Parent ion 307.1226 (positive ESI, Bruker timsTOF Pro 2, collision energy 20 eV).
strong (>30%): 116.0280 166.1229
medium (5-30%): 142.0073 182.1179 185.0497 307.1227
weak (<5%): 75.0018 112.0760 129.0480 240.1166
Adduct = [M+H]+
Formula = C14H18N4O2S
Smiles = Cc1nnc(NC(=O)NCCOc2c(C)cccc2C)s1
